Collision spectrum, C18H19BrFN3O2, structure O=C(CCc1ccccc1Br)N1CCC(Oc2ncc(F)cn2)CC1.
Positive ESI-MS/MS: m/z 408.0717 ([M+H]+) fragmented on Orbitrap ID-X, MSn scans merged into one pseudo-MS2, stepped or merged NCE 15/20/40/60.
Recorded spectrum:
294.0490:100[C14H17BrNO+] 84.0805:67[C5H10N+] 182.9804:53[C8H8Br+] 104.0619:43 168.9647:19[C7H6Br+] 56.0492:19[C3H6N+] 55.0539:14[C4H7+] 408.0717:12[C18H20BrFN3O2+]
